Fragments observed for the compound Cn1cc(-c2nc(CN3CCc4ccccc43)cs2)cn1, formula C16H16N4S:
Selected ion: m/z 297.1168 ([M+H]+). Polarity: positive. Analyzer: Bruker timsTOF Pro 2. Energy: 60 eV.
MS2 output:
mz_array = [70.995, 72.081, 91.054, 93.044, 98.060, 107.060, 108.056, 117.058, 118.065, 132.081, 135.067, 147.066, 162.013, 178.043]
intensity_array = [53, 2, 8, 2, 4, 3, 100, 4, 22, 6, 12, 3, 6, 4]
